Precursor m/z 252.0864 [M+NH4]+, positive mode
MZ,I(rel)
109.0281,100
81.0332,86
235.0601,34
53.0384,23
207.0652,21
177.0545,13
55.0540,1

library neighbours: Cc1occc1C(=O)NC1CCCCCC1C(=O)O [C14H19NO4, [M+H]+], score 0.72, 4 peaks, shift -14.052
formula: C12H10O5
fragments: 235.0601 C12H11O5+, 207.0652 C11H11O4+, 109.0281 C6H5O2+, 81.0332 C5H5O+, 53.0384 C4H5+
neutral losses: H3N (ammonia from the adduct) to 235.0601
groups: aldehyde, furan
smiles: O=Cc1ccc(COCc2ccc(C=O)o2)o1
name: Cirsiumaldehyde
instrument: Orbitrap ID-X
collision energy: merged NCE 15/20/60
